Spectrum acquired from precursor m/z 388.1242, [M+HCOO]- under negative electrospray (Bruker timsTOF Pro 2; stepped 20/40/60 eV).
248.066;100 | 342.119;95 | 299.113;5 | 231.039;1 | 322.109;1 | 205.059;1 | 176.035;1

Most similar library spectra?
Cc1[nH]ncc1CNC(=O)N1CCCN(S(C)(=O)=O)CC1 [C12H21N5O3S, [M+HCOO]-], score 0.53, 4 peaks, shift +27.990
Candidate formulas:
C14H16F3N5O2 (+1.1 ppm), C9H19F6N5S (-1.6 ppm), C11H25N3O5S2 (+7.1 ppm), C13H26FNO4S2 (-8.0 ppm), C12H15F6N5 (+8.3 ppm); 60 CHNOPSFCl formulas within 10 ppm
Best-fit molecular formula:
C14H16F3N5O2
SMILES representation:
Cc1n[nH]cc1CNC(=O)NCc1ccnc(OCC(F)(F)F)c1
